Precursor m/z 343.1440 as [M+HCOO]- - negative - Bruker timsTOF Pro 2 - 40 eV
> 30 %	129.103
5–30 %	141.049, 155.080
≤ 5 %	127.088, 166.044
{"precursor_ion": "C14H23N4O4S-", "fragments": "141.049 C6H9N2S-; 129.103 C6H13N2O-; 127.088 C6H11N2O-", "formula": "C13H22N4O2S", "groups": "amide, urea, thiazole", "smiles": "CCc1nc(CNC(=O)NCC(=O)NCC(C)C)cs1", "name": "2-({[(2-ethyl-1,3-thiazol-4-yl)methyl]carbamoyl}amino)-N-(2-methylpropyl)acetamide"}
